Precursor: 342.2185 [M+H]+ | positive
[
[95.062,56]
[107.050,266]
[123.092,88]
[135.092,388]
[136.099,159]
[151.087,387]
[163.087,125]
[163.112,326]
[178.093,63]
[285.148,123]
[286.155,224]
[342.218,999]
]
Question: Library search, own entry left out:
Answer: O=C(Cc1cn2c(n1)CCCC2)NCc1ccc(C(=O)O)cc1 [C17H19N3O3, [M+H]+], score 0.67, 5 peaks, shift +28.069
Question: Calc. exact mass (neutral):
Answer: 341.2103
Question: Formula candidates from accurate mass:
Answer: C18H32NO3P (-2.2 ppm), C20H27N3O2 (+2.6 ppm), C14H29F2N3O4 (-4.1 ppm), C15H33FNO4P (-5.6 ppm), C15H27F4N3O (+6.4 ppm); 29 CHNOPSFCl formulas within 10 ppm
Question: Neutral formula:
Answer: C20H27N3O2
Question: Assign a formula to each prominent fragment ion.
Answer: 163.112 C11H15O+; 151.087 C8H11N2O+; 135.092 C8H11N2+
Question: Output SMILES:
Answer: Cc1ncc2n1CC(C(=O)NCc1cccc(OCC(C)C)c1)CC2
Question: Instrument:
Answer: Bruker timsTOF Pro 2
Question: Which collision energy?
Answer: 40 eV
Question: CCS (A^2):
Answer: 182.7
